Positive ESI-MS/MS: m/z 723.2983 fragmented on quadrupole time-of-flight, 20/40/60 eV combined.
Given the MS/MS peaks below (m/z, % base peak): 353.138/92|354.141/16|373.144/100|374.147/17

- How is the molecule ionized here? [2M+Na]+
- Formula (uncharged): C20H19FN4O
- Label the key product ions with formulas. 373.144 C20H19FN4NaO+
